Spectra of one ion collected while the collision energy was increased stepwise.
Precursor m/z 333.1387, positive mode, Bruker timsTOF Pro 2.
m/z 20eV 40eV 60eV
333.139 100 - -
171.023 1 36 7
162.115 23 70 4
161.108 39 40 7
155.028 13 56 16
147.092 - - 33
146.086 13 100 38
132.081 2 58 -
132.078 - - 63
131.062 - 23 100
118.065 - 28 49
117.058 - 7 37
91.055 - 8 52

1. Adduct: [M+H]+
2. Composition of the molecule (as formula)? C16H20N4O2S
3. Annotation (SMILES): CN1CCN(S(=O)(=O)c2cnc3n2CCC3)Cc2ccccc21
